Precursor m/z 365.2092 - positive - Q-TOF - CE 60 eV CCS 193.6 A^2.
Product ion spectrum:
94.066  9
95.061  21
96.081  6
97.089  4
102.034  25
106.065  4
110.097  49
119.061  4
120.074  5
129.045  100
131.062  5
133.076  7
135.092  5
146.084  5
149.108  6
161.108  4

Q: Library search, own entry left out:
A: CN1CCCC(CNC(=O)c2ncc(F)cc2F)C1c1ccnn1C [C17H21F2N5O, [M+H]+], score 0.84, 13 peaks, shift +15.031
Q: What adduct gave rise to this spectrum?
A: [M+H]+
Q: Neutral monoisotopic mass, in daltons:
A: 364.2012
Q: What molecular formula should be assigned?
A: C20H24N6O
Q: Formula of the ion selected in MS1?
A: C20H25N6O+
Q: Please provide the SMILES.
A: CN1CCCC(CNC(=O)c2cnc3ccccc3n2)C1c1ccnn1C
